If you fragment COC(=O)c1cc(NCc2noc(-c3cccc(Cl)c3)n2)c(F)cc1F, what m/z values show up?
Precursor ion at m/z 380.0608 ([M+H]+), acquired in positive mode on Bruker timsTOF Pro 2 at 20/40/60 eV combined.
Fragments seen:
**Big peaks [> 30 %]** 200.0524 [C9H8F2NO2+] 138.9947
**Mid-size peaks [5–30 %]** 140.0312 [C7H4F2N+] 348.0353 [C16H9ClF2N3O2+] 111.0002 168.0265 [C8H4F2NO+] 360.0559 [C17H12ClFN3O3+]
**Small peaks [≤ 5 %]** 121.0091 113.0203 [C6H3F2+] 182.0526 [C8H6F2N3+] 321.0490 320.0403 [C15H9ClF2N3O+] 328.0280 [C16H8ClFN3O2+] 120.0257 193.0211 [C9H3F2N2O+] 138.0114 122.0408
